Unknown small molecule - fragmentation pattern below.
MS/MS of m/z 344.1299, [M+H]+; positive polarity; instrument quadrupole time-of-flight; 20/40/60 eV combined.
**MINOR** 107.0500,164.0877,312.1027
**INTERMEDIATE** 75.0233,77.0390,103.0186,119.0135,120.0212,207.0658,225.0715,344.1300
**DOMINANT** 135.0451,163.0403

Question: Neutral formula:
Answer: C19H18FNO4
Question: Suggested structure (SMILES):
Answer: COC(=O)c1ccc(C(=O)N2CCOC(c3ccccc3F)C2)cc1
